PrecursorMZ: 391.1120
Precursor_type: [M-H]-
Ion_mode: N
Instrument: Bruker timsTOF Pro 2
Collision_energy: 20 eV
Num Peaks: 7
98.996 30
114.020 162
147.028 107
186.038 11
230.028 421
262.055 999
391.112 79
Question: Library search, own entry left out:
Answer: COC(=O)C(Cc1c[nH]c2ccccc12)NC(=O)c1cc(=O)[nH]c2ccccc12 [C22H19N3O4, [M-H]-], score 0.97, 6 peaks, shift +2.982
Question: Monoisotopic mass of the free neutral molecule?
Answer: 392.1195
Question: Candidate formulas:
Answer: C22H20N2O3S (-0.5 ppm), C16H21N6O2PS (+2.2 ppm), C14H24F4N2O2S2 (-5.8 ppm); 162 CHNOPSFCl formulas within 10 ppm
Question: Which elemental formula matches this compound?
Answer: C22H20N2O3S
Question: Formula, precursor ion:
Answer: C22H19N2O3S-
Question: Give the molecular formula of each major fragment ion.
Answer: 262.055 C13H12NO3S-; 230.028 C12H8NO2S-; 147.028 C9H7S-; 114.020 C4H4NO3-
Question: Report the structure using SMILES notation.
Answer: s1c(C(=O)NC(Cc2c[nH]c3ccccc23)C(=O)OC)c(C)c2ccccc12
